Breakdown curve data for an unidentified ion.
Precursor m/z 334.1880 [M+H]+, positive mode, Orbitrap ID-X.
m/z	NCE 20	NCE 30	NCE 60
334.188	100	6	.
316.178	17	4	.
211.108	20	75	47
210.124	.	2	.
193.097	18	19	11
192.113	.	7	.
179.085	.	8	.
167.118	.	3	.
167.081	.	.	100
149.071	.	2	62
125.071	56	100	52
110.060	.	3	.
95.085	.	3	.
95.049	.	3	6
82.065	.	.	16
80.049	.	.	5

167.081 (C8H11N2O2+) becomes the base peak at high energy, while 334.188 (C16H24N5O3+) holds that role at low energy.
- Identify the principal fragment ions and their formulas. 316.178 C16H22N5O2+, 193.097 C10H13N2O2+, 167.081 C8H11N2O2+, 149.071 C8H9N2O+, 125.071 C6H9N2O+, 82.065 C5H8N+
- Give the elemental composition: C16H23N5O3
- Proposed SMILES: CC1=NNC(=O)C1CCNC(=O)c1nn(C)c2c1CC(C)OC2C
